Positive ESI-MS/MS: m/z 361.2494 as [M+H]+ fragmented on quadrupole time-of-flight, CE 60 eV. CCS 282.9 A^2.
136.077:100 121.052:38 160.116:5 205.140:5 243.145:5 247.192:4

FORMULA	C21H32N2O3
FRAGMENTS	136.077 C8H10NO+, 121.052 C7H7NO+
GROUPS	amide, carbamate, benzene ring, pyrrolidine
SMILES	C1(C)CN(C(=O)Cc2cccc(C)c2)CC1(C)CNC(=O)OC(C)(C)C
NAME	tert-butyl N-{[(3R,4S)-3,4-dimethyl-1-[2-(3-methylphenyl)acetyl]pyrrolidin-3-yl]methyl}carbamate
